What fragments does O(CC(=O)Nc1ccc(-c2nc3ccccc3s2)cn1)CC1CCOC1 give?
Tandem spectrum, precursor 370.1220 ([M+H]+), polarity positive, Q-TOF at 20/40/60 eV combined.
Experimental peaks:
370.123   100 (C19H20N3O3S+)
268.055   65 (C14H10N3OS+)
240.060   50 (C13H10N3S+)
211.033   22 (C12H7N2S+)
213.046   10
228.059   9 (C12H10N3S+)
83.049   8 (C5H7O+)
270.052   5
200.041   4
242.057   4
85.065   3 (C5H9O+)
186.038   3
115.076   2 (C6H11O2+)
